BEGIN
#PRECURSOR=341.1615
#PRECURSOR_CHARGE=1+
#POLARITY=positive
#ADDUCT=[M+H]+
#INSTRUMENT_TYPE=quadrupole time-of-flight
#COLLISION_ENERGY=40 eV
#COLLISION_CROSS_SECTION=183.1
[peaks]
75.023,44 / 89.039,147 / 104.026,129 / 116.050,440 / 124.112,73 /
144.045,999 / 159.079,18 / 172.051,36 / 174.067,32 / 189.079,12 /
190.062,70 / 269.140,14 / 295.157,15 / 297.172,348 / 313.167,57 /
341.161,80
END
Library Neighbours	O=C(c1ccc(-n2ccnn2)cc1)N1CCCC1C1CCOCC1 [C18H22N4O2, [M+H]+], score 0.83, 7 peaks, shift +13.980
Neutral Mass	340.1535
Formula	C18H20N4O3
Fragments	313.167 C17H21N4O2+, 297.172 C17H21N4O+, 144.045 C9H6NO+, 124.112 C8H14N+, 89.039 C7H5+
Smiles	C1CCC2C(C1)CC(C(=O)O)N2C(=O)c1ccc(-n2ccnn2)cc1
